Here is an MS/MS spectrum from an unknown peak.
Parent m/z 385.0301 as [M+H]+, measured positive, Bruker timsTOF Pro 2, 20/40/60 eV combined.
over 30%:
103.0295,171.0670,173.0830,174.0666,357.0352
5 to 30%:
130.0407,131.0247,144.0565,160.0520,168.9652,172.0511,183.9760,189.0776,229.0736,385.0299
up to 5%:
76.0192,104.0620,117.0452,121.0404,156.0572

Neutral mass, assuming [M+H]+: 385.0301 - 1.0073 = 384.0228 Da.
Elemental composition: C17H13BrN4O2, +1.7 ppm, RDBE 13.
Fragments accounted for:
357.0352 C16H14BrN4O+, loss of carbon monoxide (CO)
174.0666 C9H8N3O+, loss of C8H6BrNO
173.0830 C9H9N4+, loss of C8H5BrO2
171.0670 C9H7N4+, loss of C8H7BrO2
168.9652 C7H6Br+, loss of C10H8N4O2
160.0520 C8H6N3O+, loss of C9H8BrNO
131.0247 C7H3N2O+, loss of C10H11BrN2O
130.0407 C7H4N3+, loss of C10H10BrNO2
103.0295 C6H3N2+, loss of C11H11BrN2O2
Fragment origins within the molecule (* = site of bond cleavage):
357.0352 *NCCN(C(=O)c1ccc(C#N)cn1)C(*)c1ccc(Br)cc1
174.0666 *CCN(*)C(=O)c1ccc(C#N)cn1
168.9652 *C(*)c1ccc(Br)cc1
160.0520 *CN(*)C(=O)c1ccc(C#N)cn1
Confirmed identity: 6-[2-(4-bromophenyl)-3-oxopiperazine-1-carbonyl]pyridine-3-carbonitrile, C17H13BrN4O2, N#Cc1ccc(C(=O)N2CCNC(=O)C2c2ccc(Br)cc2)nc1
